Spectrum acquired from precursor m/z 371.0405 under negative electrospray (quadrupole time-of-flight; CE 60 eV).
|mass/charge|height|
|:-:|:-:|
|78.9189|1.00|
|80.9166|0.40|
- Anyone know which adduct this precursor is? [M-H]-
- Give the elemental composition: C18H17BrN2O2
- Fragment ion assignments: 78.9189 Br-
- Suggested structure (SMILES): COc1ccc(C(=O)NCCc2c[nH]c3ccccc23)cc1Br
